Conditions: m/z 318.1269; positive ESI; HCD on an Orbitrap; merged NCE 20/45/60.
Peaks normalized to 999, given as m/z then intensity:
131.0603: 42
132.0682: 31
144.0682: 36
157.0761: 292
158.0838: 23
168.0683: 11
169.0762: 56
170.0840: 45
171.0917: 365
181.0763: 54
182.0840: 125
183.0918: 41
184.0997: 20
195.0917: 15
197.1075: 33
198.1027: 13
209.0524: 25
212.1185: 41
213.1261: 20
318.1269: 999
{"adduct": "[M+H]+", "formula": "C16H19N3O2S", "smiles": "O=S(=O)(C1CC1)N1CCC(c2ccc3cccnc3n2)CC1"}
